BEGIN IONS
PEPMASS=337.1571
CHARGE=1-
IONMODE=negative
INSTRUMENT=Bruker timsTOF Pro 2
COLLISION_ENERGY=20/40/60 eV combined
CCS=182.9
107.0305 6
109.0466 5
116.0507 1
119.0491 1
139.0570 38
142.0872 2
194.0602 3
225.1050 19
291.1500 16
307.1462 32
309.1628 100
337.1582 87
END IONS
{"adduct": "[M-H]-", "neutral_mass": "338.1642", "candidate_formulas": "C17H23FN2O4 (+0.6 ppm), C18H27O4P (-0.9 ppm), C25H22O (-8.0 ppm); 43 CHNOPSFCl formulas within 10 ppm", "formula": "C17H23FN2O4", "precursor_ion": "C17H22FN2O4-", "fragments": "309.1628 C16H22FN2O3-, 307.1462 C16H20FN2O3-, 139.0570 C8H8FO-", "smiles": "COCc1cc(CNC(=O)CN2CCCCC(O)C2=O)ccc1F"}
